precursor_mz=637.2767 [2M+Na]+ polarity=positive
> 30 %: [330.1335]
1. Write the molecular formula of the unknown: C17H17N5O
2. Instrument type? Bruker timsTOF Pro 2
3. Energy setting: 40 eV
4. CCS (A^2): 267.4
